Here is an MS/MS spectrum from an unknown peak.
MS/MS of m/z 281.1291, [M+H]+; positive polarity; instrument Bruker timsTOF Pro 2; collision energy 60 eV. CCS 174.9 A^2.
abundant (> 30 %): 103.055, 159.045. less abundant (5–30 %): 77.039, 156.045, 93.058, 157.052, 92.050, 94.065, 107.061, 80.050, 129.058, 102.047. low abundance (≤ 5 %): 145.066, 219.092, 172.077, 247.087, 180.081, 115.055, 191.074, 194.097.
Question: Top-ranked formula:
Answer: C17H16N2O2
Question: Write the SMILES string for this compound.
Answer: Cc1ccc2oc(C(=O)N(C)Cc3cccnc3)cc2c1
